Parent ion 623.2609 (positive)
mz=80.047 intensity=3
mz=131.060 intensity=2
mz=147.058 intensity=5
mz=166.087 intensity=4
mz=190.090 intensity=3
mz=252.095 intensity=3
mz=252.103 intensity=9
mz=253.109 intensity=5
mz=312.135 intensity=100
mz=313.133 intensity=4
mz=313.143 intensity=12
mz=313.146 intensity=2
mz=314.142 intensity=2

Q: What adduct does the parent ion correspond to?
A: [2M+H]+
Q: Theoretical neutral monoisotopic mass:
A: 311.1270
Q: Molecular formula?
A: C17H17N3O3
Q: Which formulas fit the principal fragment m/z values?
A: 312.135 C17H18N3O3+; 252.103 C16H14NO2+; 166.087 C9H12NO2+
Q: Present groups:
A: methoxy; urea; benzene ring; pyridine
Q: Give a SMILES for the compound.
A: c1ccncc1C12CC(NC(=O)N1)c1c(C)cc(OC)cc1O2
Q: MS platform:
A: Bruker timsTOF Pro 2
Q: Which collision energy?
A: 20/40/60 eV combined
Q: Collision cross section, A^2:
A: 251.2
